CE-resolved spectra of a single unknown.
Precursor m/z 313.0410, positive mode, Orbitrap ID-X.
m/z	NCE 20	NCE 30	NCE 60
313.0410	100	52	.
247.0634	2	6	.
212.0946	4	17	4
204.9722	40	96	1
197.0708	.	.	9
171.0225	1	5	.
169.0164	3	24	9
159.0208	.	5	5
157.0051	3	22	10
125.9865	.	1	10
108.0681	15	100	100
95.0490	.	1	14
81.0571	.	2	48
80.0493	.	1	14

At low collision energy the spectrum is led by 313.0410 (C13H14ClN2O3S+); at high energy, 108.0681 (C6H8N2+) takes over.
Q: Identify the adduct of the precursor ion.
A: [M+H]+
Q: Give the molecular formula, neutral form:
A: C13H13ClN2O3S
Q: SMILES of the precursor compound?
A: COc1cc(S(=O)(=O)Nc2cccc(C)n2)ccc1Cl
